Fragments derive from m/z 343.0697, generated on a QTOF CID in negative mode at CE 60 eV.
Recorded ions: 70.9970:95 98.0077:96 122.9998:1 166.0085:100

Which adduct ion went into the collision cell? [M-H]-
Formula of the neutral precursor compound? C16H16N4OS2
Can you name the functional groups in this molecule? amide; benzene ring; thiazole
Connectivity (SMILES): Cc1ncsc1C(=O)Nc1nnc(C(C)(C)c2ccccc2)s1
